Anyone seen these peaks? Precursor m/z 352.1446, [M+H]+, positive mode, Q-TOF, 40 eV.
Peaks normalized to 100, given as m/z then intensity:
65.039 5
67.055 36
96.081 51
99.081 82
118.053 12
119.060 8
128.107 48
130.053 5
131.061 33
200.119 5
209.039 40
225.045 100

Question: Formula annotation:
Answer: C15H21N5O3S
Question: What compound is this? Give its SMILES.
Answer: COCC(NCc1nnnn1-c1ccc(S(C)(=O)=O)cc1)C1CC1
